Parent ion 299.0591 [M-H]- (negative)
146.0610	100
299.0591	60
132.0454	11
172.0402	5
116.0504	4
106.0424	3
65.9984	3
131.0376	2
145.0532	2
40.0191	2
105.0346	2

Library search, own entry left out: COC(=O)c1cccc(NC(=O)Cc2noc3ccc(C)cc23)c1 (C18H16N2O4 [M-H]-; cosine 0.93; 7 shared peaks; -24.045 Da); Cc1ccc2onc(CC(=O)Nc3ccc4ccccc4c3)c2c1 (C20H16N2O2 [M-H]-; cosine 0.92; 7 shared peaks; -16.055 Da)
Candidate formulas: C16H13ClN2O2 (-0.6 ppm), C7H15ClFN6O2P (-1.0 ppm), C8H17ClN4O4S (+1.6 ppm), C12H11F3N4S (+2.4 ppm), C12H14FN2O4P (-3.8 ppm); 24 CHNOPSFCl formulas within 5 ppm
Best-fit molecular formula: C16H13ClN2O2
Identify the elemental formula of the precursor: C16H12ClN2O2-
Which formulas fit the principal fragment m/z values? 172.0402 C10H6NO2-, 146.0610 C9H8NO-, 132.0454 C8H6NO-, 116.0504 C8H6N-
Please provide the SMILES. Cc1cccc2c(CC(=O)Nc3ccc(Cl)cc3)noc12
Proposed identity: N-(4-chlorophenyl)-2-(7-methyl-1,2-benzisoxazol-3-yl)acetamide
Which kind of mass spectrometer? Orbitrap ID-X, MSn scans merged into one pseudo-MS2
CE: NCE 20/40/45/60 merged
